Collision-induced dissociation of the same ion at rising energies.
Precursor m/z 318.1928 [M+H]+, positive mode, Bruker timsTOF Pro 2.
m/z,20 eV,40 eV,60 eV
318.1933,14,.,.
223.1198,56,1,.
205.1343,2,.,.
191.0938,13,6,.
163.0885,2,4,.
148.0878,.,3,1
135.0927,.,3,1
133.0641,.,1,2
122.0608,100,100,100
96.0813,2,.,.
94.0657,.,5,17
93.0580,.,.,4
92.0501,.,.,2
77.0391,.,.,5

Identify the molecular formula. C16H23N5O2. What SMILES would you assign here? c1(C)ccc(C(=O)N2CCCCC2c2nc(COC)n[nH]2)n1C.
